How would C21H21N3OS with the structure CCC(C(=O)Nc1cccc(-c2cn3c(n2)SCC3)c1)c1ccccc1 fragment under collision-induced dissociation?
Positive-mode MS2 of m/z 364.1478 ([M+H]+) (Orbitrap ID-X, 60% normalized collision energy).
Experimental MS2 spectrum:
91.054/100 (C7H7+)|218.075/83 (C11H12N3S+)|217.067/35 (C11H11N3S+)|124.021/18|132.068/10|119.085/10 (C9H11+)|364.148/9 (C21H22N3OS+)|190.043/5 (C9H8N3S+)
